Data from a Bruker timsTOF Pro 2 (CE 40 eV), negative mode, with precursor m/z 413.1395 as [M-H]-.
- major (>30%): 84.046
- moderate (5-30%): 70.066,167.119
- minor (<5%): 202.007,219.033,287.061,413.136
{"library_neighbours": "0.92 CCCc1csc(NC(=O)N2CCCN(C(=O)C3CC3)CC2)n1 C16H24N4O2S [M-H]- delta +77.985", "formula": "C21H23ClN4O3", "fragments": "167.119 C9H15N2O-, 84.046 C4H6NO-, 70.066 C4H8N-", "name": "N-[2-(2-chlorophenoxy)pyridin-4-yl]-4-cyclopropanecarbonyl-1,4-diazepane-1-carboxamide", "smiles": "O=C(Nc1ccnc(Oc2ccccc2Cl)c1)N1CCCN(C(=O)C2CC2)CC1"}
